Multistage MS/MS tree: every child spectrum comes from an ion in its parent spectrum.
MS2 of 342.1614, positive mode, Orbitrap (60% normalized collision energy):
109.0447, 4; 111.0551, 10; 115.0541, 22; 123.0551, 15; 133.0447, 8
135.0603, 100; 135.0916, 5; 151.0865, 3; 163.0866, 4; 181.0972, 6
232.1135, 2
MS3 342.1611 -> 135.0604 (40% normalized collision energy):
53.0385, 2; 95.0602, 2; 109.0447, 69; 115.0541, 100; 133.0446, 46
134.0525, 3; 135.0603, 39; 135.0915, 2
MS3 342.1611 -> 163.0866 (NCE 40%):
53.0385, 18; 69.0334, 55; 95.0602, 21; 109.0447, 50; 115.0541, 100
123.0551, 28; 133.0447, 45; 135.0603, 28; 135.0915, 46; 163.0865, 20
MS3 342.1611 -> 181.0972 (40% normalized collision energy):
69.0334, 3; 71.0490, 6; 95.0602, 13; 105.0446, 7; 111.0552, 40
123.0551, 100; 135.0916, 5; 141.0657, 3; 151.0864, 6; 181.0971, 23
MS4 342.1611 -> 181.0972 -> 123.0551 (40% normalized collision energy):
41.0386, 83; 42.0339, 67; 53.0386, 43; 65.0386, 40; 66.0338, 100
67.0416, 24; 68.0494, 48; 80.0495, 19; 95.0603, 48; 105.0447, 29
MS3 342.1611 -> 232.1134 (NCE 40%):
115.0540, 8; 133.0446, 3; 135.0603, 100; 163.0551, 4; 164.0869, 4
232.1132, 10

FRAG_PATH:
C19H21FN3O2+ -(C10H13N3O2)-> C9H8F+
C19H21FN3O2+ -(C10H10FNO)-> C9H11N2O+
C19H21FN3O2+ -(C5H6N2O)-> C14H15FNO+
{"adduct": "[M+H]+", "formula": "C19H20FN3O2", "smiles": "Cc1ccc(=O)n(CC2CN(C(=O)C3(c4ccc(F)cc4)CC3)C2)n1"}
